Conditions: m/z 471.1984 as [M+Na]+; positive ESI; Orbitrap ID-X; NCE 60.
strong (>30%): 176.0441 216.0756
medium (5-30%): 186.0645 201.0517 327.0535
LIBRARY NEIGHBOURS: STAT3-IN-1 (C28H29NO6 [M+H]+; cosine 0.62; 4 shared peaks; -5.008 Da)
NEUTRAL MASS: 448.2097
CANDIDATE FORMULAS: C24H32O8 (-1.2 ppm), C18H38Cl2N2O6 (-3.4 ppm), C17H29F5N4O4 (-3.8 ppm), C22H31F3O6 (+4.3 ppm); 85 CHNOPSFCl formulas within 5 ppm
FORMULA: C24H32O8
PRECURSOR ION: C24H32NaO8+
FRAGMENTS: 216.0756 C11H13NaO3+, 201.0517 C10H10NaO3+, 186.0645 C10H11NaO2+, 176.0441 C8H9NaO3+
CLASS: Organic oxygen compounds / Organooxygen compounds
SMILES: C=CCC12C=C(OC)C(=O)C(OC)(OC)C1C1C(C=CC)=CC2(OC)C(=O)C1(OC)OC
NAME: Isoasatone A
MAIN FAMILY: Aristolochiaceae
